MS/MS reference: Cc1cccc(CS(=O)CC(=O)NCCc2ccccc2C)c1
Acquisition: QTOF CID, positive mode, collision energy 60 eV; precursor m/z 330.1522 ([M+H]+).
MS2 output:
strong (>30%): 105.0701 [C8H9+]
medium (5-30%): 77.0388 [C6H5+] 79.0544 [C6H7+] 103.0544 [C8H7+]
